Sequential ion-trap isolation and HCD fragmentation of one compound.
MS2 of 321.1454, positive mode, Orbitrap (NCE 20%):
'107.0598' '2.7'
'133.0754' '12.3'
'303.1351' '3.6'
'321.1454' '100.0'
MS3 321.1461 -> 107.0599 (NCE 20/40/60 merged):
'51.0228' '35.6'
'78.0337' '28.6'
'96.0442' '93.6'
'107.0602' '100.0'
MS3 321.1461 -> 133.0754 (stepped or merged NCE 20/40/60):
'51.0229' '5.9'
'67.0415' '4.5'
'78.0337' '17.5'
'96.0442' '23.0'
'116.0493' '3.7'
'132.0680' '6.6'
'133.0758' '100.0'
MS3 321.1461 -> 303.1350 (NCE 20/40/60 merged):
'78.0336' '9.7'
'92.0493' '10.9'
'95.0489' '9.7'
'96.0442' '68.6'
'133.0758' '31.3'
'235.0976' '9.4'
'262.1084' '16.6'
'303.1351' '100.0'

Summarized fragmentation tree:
C17H17N6O+ -(C11H10N4O)-> C6H7N2+
C17H17N6O+ -(C9H8N4O)-> C8H9N2+
C17H17N6O+ -(H2O)-> C17H15N6+
{"adduct": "[M+H]+", "formula": "C17H16N6O", "smiles": "c1cccc(-n2ncc(C(=O)NC3CN(c4ccccn4)C3)n2)c1"}
